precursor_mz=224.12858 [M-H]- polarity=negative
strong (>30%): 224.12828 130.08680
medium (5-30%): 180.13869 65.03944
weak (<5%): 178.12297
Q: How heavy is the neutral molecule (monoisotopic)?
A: 225.1365
Q: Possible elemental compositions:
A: C7H20ClN5O (+1.0 ppm), C6H20N5O2P (+1.8 ppm), C10H21F2NS (-1.9 ppm), C12H19NO3 (-2.8 ppm)
Q: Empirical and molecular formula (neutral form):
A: C12H19NO3
Q: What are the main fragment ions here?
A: 180.13869 C11H18NO-; 178.12297 C11H16NO-; 130.08680 C6H12NO2-; 65.03944 C5H5-
Q: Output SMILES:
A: CC(C)(C)C(NC(=O)C1CC=CC1)C(=O)O
Q: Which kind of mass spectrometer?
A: Orbitrap ID-X
Q: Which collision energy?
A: NCE 20/30/60 merged
